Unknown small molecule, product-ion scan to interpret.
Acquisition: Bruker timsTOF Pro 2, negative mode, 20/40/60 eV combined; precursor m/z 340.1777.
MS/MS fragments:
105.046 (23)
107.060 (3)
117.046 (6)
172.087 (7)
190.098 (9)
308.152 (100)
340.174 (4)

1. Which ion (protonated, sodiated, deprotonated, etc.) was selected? [M-H]-
2. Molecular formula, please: C18H23N5O2
3. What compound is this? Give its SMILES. COC1CC(c2ncc[nH]2)N(C(=O)c2ccc(NCC3CC3)nc2)C1
